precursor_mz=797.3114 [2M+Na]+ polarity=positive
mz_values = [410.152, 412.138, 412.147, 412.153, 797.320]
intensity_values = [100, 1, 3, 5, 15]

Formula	C20H25N3O3S
Instrument	Bruker timsTOF Pro 2
Collision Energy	20 eV
Ccs	276.6
